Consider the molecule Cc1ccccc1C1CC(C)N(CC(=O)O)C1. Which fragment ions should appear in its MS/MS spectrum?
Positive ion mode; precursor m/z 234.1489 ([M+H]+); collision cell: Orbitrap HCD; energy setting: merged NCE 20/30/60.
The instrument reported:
+++ (30-100%):
56.049 [C3H6N+] / 102.055 [C4H8NO2+] / 234.149 [C14H20NO2+]
++ (5-30%):
91.054 [C7H7+] / 105.070 [C8H9+] / 117.070 [C9H9+] / 129.070 [C10H9+] / 159.117 [C12H15+] / 188.143 [C13H18N+]
+ (0-5%):
119.085 [C9H11+] / 131.085 [C10H11+] / 146.096 [C10H12N+]
